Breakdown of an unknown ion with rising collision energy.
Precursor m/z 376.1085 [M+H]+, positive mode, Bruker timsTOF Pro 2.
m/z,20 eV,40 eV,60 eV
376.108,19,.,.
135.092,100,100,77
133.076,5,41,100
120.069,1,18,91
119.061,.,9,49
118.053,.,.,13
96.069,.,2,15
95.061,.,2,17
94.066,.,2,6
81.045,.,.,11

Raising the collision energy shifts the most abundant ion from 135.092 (C8H11N2+) to 133.076 (C8H9N2+).
- Base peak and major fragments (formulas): 135.092 C8H11N2+, 133.076 C8H9N2+, 120.069 C7H8N2+, 119.061 C7H7N2+, 118.053 C7H6N2+, 96.069 C5H8N2+, 95.061 C5H7N2+, 81.045 C4H5N2+
- Formula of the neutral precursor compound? C16H17N5O4S
- Propose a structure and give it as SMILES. Cn1ccnc1C(NS(=O)(=O)c1ccc2[nH]c(=O)[nH]c(=O)c2c1)C1CC1
